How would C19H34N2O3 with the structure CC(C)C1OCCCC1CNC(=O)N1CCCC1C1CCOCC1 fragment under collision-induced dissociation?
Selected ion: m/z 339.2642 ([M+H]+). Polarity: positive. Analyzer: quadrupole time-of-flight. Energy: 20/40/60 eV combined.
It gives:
Strong: 156.139 [C9H18NO+], 182.118 [C10H16NO2+], 339.265 [C19H35N2O3+]. Medium: 98.060 [C5H8NO+], 108.081 [C7H10N+], 136.113 [C9H14N+], 184.134 [C10H18NO2+].
